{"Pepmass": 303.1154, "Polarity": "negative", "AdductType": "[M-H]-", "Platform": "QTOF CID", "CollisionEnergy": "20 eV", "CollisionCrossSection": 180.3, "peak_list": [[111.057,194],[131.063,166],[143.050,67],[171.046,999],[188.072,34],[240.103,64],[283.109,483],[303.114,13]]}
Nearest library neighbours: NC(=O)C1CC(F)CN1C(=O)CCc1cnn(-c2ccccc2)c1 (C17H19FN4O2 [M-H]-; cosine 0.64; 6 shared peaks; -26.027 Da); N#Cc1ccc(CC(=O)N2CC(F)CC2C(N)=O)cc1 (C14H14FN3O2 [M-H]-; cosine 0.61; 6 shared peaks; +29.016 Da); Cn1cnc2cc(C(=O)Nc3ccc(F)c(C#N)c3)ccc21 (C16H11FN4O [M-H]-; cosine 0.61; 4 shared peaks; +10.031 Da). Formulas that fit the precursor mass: C8H19ClF2N6O2 (+0.2 ppm), C9H17FN8OS (-1.1 ppm), C16H17FN2O3 (+1.2 ppm), C11H18ClFN6O (+4.0 ppm); 45 CHNOPSFCl formulas within 10 ppm. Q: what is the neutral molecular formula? C16H17FN2O3. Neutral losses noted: FH (hydrogen fluoride) to 283.109. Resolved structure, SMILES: Cc1oc2ccccc2c1CC(=O)N1CC(F)CC1C(N)=O.
